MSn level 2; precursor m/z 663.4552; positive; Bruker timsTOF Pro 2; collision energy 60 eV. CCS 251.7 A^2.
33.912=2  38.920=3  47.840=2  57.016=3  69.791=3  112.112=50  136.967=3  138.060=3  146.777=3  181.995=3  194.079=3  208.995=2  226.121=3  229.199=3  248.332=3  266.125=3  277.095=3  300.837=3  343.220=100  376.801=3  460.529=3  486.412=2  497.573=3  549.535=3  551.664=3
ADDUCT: [2M+Na]+
FORMULA: C16H28N6O
PRECURSOR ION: C32H56N12NaO2+
GROUPS: amide, tertiary amine, pyrrolidine, pyrimidine
SMILES: CCN1CCCC1CN(CCN(C)C)C(=O)c1cncnc1N
